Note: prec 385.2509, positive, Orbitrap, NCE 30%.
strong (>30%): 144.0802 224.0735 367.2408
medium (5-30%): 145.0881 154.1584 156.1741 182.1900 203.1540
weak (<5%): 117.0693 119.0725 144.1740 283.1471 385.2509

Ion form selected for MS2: [M+H]+
neutral_monoisotopic_mass: 384.2447
Molecular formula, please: C20H36N2O3S
Deduced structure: CCCCCCCN(CC)CCCC(O)c1ccc(NS(C)(=O)=O)cc1
Common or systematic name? Ibutilide
